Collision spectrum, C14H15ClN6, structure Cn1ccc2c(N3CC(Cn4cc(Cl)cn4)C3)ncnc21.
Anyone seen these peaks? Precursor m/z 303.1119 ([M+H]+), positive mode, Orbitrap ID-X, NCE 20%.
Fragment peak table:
> 30 % at m/z 303.1121.
5–30 % at m/z 201.1134.
≤ 5 % at m/z 155.0369.
